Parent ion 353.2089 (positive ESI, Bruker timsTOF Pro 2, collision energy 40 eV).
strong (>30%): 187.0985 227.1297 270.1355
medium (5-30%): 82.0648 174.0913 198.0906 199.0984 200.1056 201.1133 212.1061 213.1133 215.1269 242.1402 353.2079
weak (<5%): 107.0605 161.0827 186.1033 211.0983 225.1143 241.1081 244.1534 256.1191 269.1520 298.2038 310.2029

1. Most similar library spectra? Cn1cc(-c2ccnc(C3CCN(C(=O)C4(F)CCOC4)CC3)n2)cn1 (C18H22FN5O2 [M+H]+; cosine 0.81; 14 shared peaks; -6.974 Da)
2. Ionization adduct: [M+H]+
3. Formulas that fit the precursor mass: C19H24N6O (+1.3 ppm), C13H29ClN6O3 (+7.5 ppm), C16H28N6OS (-8.3 ppm); 37 CHNOPSFCl formulas within 10 ppm
4. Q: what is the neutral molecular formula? C19H24N6O
5. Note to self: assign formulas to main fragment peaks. 270.1355 C14H16N5O+; 227.1297 C13H15N4+; 215.1269 C12H15N4+; 213.1133 C12H13N4+; 187.0985 C10H11N4+
6. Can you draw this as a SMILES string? CCC(C)(C#N)C(=O)N1CCC(c2nccc(-c3cnn(C)c3)n2)CC1
